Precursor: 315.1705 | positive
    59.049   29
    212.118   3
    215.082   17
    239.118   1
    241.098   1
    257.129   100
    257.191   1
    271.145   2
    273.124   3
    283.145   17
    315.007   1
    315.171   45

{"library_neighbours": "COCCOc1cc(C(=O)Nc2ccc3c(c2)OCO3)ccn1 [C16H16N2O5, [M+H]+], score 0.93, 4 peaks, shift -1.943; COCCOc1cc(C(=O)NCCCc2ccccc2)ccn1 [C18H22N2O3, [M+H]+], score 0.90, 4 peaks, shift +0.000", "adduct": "[M+H]+", "neutral_mass": "314.1630", "candidate_formulas": "C18H22N2O3 (+0.6 ppm), C11H22N8OS (-1.6 ppm), C15H26ClF3O (+2.5 ppm); 18 CHNOPSFCl formulas within 5 ppm", "formula": "C18H22N2O3", "smiles": "COCCOc1cc(C(=O)Nc2ccccc2C(C)C)ccn1", "instrument": "Orbitrap ID-X", "collision_energy": "NCE 20%"}
